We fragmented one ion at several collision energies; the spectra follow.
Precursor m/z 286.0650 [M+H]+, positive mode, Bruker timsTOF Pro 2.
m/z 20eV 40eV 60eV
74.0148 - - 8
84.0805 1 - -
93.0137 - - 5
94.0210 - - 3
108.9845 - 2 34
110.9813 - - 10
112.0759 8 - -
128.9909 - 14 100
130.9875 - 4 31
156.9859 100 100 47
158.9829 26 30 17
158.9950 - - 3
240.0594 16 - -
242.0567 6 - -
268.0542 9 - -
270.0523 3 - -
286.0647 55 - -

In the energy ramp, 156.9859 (C7H3ClFO+) starts as the base peak and 128.9909 (C6H3ClF+) ends as it.
1. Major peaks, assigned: 240.0594 C12H12ClFNO+, 156.9859 C7H3ClFO+, 128.9909 C6H3ClF+, 108.9845 C6H2Cl+
2. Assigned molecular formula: C13H13ClFNO3
3. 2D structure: O=C(O)C1CCN(C(=O)c2ccc(Cl)cc2F)CC1
